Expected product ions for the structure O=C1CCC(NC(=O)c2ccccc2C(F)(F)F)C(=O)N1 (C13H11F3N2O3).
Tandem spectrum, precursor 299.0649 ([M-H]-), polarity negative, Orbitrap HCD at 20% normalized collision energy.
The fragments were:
peaks = [
    (41.999,0.04,"CNO-"),
    (82.030,0.04,"C4H4NO-"),
    (110.025,0.04,"C5H4NO2-"),
    (128.036,0.02),
    (145.028,0.02,"C7H4F3-"),
    (153.031,0.21,"C6H5N2O3-"),
    (158.061,0.03,"C10H8NO-"),
    (228.065,0.02,"C11H9F3NO-"),
    (299.065,1.00,"C13H10F3N2O3-")
]
